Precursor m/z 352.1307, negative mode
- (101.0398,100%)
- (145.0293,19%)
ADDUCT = [M-H]-
FORMULA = C19H19N3O4
PRECURSOR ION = C19H18N3O4-
FRAGMENTS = 145.0293 C9H5O2-, 101.0398 C8H5-
SMILES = CCn1nccc1C1OCCC1NC(=O)c1coc(=O)c2ccccc12
INSTRUMENT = Bruker timsTOF Pro 2
COLLISION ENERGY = 40 eV
CCS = 182.3
